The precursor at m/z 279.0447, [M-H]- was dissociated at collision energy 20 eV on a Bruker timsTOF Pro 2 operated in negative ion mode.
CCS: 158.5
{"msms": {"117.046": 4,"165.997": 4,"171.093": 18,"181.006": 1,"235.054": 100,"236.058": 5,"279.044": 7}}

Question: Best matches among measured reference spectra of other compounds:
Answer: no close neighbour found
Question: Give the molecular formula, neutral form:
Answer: C12H12N2O4S
Question: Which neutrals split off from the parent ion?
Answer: CO2 (carbon dioxide) to 235.054
Question: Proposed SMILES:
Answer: N#Cc1ccc(S(=O)(=O)N2CCC(C(=O)O)C2)cc1
